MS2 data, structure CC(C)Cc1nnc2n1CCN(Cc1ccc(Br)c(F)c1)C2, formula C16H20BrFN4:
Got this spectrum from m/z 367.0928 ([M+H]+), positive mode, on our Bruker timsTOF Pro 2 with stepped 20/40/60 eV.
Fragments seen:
30-100%: 186.956 / 367.094. 5-30%: 84.081 / 107.030 / 108.037 / 111.079 / 138.090 / 138.103 / 152.118 / 179.129. 0-5%: 96.056 / 109.064 / 110.071 / 137.083 / 165.114.
